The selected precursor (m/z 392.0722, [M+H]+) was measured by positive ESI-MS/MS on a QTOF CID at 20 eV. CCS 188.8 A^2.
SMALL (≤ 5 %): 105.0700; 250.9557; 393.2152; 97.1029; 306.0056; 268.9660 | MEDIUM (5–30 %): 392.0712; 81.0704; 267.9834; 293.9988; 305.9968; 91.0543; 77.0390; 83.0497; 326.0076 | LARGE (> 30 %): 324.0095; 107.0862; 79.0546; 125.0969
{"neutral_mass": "391.0644", "formula": "C16H18BrN5O2", "groups": "amide; pyrazole; aryl bromide", "smiles": "O=C(NC1CCOC(C2CC2)C1)c1ccc(-n2cc(Br)cn2)nn1"}
